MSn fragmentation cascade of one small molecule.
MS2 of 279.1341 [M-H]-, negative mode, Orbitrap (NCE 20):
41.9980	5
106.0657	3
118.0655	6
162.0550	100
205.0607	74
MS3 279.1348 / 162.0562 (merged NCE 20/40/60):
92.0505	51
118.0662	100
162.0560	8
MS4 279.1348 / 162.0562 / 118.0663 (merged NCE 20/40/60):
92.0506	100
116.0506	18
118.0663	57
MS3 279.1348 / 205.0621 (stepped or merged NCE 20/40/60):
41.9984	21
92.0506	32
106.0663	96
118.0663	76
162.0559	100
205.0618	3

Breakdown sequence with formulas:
C14H19N2O4-, minus C5H11NO2 gives C9H8NO2-, minus CO2 gives C8H8N-
C14H19N2O4-, minus C4H10O gives C10H9N2O3-
What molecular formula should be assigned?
C14H20N2O4
Connectivity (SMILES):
Cc1cc(CC(NC(=O)OC(C)(C)C)C(=O)O)ccn1
